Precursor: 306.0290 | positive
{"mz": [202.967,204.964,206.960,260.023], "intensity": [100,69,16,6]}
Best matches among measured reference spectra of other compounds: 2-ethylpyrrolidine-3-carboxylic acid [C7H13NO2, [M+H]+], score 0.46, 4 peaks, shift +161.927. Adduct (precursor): [M+H]+. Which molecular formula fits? C12H13Cl2NO4. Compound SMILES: COc1c(Cl)cc(C(=O)NC(C)(C)C(=O)O)cc1Cl. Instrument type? Bruker timsTOF Pro 2. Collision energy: 20 eV. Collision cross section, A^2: 166.7.
